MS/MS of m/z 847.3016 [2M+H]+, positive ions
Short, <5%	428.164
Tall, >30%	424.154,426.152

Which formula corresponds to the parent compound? C22H22ClN5O2
Instrument: Bruker timsTOF Pro 2
CE: 20 eV
CCS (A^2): 287.8
